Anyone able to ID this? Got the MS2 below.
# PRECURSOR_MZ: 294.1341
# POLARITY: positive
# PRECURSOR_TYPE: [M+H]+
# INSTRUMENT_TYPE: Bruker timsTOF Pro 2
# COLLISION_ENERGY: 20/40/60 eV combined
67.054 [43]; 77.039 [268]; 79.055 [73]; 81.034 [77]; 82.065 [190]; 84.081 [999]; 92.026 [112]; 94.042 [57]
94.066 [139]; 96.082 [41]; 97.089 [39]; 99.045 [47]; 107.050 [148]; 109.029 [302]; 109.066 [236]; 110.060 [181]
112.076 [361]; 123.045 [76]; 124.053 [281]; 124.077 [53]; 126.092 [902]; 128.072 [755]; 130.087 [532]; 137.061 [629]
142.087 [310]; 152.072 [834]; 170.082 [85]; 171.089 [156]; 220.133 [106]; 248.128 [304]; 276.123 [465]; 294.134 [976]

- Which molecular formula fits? C15H19NO5
- Top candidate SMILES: COc1ccc(OCC(=O)N2CCCC(C(=O)O)C2)cc1
